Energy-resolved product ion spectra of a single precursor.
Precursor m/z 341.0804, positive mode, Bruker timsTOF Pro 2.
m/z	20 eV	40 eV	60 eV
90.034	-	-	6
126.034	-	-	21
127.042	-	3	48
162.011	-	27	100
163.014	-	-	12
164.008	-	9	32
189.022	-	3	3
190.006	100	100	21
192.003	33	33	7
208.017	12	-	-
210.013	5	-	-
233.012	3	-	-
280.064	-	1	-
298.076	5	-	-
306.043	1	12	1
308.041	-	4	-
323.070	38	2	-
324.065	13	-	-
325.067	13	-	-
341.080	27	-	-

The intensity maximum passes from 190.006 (C10H5ClNO+) at low energy to 162.011 (C9H5ClN+) at high energy.
- PRECURSOR_TYPE: [M+H]+
- Fragment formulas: 323.070 C17H12ClN4O+; 306.043 C17H9ClN3O+; 190.006 C10H5ClNO+; 162.011 C9H5ClN+; 127.042 C9H5N+; 126.034 C9H4N+
- Which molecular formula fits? C17H13ClN4O2
- Inferred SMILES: c1cnc2c(C(=O)Nc3cccc(NC(N)=O)c3)cc(Cl)cc2c1
